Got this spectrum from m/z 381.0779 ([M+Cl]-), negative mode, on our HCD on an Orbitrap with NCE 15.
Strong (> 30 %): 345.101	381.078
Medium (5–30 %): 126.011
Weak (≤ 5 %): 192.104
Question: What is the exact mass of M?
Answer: 346.1084
Question: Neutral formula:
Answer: C18H19ClN2O3
Question: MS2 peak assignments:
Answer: 345.101 C18H18ClN2O3-; 126.011 C6H5ClN-
Question: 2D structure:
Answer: O=C(Nc1ccc(Cl)cc1)Nc1cccc(OCC2CCCO2)c1
